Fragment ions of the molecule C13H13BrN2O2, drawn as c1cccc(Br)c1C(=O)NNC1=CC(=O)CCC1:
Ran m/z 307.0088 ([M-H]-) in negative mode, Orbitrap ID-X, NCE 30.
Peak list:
41.9980 | 9 / 78.9182 | 100 / 151.0504 | 10 / 227.0816 | 13 / 307.0076 | 5
